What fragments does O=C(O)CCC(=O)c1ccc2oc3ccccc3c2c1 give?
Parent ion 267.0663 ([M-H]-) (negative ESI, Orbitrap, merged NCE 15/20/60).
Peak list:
big peaks (above 30% of base peak):
223.076 [C15H11O2-]
mid-size peaks (5-30%):
55.018 [C3H3O-]; 267.066 [C16H11O4-]; 221.060 [C15H9O2-]
small peaks (below 5%):
167.050 [C12H7O-]
